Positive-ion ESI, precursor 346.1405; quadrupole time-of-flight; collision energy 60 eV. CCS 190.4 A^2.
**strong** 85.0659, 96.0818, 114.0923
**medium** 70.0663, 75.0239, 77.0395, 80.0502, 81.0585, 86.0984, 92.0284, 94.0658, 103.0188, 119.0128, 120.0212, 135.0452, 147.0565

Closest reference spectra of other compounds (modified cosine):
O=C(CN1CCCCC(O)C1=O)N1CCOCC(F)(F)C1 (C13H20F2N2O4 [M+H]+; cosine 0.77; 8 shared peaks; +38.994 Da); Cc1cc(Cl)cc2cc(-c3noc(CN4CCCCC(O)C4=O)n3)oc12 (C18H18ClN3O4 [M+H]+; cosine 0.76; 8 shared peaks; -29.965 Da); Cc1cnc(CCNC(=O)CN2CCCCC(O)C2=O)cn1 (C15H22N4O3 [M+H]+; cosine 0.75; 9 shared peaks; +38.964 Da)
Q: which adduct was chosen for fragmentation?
[M+H]+
Formula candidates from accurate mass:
C17H19N3O5 (+2.2 ppm), C16H24ClNO5 (-3.1 ppm), C12H17F2N7O3 (-8.3 ppm), C10H24N3O8P (+9.0 ppm); 65 CHNOPSFCl formulas within 10 ppm
What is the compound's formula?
C17H19N3O5
Which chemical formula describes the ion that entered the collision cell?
C17H20N3O5+
Output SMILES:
COC(=O)c1ccc(-c2noc(CN3CCCCC(O)C3=O)n2)cc1
